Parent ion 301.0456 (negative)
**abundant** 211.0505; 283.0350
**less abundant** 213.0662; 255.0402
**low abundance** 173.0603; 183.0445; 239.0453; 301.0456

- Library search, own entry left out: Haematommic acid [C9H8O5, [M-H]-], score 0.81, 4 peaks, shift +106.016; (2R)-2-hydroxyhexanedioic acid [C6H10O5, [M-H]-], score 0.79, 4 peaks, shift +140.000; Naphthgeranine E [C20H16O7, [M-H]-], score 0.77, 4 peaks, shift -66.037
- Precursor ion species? [M-H]-
- MolecularFormula: C14H10N2O6
- Losses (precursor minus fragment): H2O (water) to 283.0350; CH2O2 (formic acid (or H2O + CO)) to 255.0402
- What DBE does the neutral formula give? 11
- Can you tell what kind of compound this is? Organoheterocyclic compounds / Azobenzenes
- Groups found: carboxylic acid; phenol; benzene ring
- Substance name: Olsalazine
- Canonical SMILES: Oc1ccc(N=Nc2ccc(O)c(C(=O)O)c2)cc1C(=O)O
- Instrument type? Orbitrap ID-X
- Collision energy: 30% (normalized)
